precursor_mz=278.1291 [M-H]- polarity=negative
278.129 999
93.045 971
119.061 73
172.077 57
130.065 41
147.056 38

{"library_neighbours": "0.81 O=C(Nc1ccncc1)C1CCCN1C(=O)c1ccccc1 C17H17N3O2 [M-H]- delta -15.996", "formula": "C17H17N3O", "fragments": "147.056 C8H7N2O-, 130.065 C9H8N-, 119.061 C7H7N2-, 93.045 C5H5N2-", "rdbe": "11", "smiles": "Cn1cc(C(=O)C2CCc3nc[nH]c3C2)c2ccccc21", "name": "Ramosetron", "instrument": "Orbitrap ID-X", "collision_energy": "NCE 20/30/60 merged"}
